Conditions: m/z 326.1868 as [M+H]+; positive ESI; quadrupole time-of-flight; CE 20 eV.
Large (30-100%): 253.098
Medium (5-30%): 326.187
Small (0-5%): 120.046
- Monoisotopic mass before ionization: 325.1790
- Formula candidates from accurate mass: C10H25FN7O2P (+1.2 ppm), C19H23N3O2 (+1.5 ppm), C14H21F2N7 (-9.6 ppm); 27 CHNOPSFCl formulas within 10 ppm
- So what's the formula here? C19H23N3O2
- What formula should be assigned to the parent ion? C19H24N3O2+
- Proposed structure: CCN(CC)C(=O)c1ccc(NC(=O)CCc2ccncc2)cc1
